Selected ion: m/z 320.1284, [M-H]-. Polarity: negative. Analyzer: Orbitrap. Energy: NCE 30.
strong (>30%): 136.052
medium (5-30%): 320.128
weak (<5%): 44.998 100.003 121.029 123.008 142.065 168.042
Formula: C20H19NO3
Smiles: COc1ccc(CC(=O)Nc2cccc3ccccc23)cc1OC
Name: 2-(3,4-dimethoxyphenyl)-N-naphthalen-1-ylacetamide
